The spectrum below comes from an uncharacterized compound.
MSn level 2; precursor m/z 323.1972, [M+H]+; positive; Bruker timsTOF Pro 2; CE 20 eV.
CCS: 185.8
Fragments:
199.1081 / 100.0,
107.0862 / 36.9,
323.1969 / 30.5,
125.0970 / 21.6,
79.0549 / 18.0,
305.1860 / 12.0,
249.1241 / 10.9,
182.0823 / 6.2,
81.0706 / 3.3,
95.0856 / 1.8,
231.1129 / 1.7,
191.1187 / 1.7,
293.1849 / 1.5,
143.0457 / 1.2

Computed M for [M+H]+: 323.1972 - 1.0073 = 322.1899
10 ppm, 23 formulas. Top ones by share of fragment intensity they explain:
C10H26N8O2S -0.1 ppm, 99%
C17H26N2O4 +2.1 ppm, 99%
C15H28F2N2OS +2.7 ppm, 98%
C16H29F2O2P +8.1 ppm, 97%
Tied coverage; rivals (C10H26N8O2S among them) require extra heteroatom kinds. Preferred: C17H26N2O4, +2.1 ppm, RDBE 6.
Annotated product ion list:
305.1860 C17H25N2O3+, loss of water (H2O)
249.1241 C13H17N2O3+, loss of C4H10O
199.1081 C9H15N2O3+, loss of C8H12O
182.0823 C9H12NO3+, loss of C8H15NO
125.0970 C8H13O+, loss of C9H14N2O3
107.0862 C8H11+, loss of C9H16N2O4
79.0549 C6H7+, loss of C11H20N2O4
Fragmentation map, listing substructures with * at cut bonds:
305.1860 *CCC(NC(=O)c1cc(COC(C)(C)C)on1)C1(*)CCCC1
249.1241 *Cc1cc(C(=O)NC2CCOC23CCCC3)no1
199.1081 *NC(=O)c1cc(COC(C)(C)C)on1
182.0823 *C(=O)c1cc(COC(C)(C)C)on1
Note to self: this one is CC(C)(C)OCc1cc(C(=O)NC2CCOC23CCCC3)no1, C17H26N2O4.
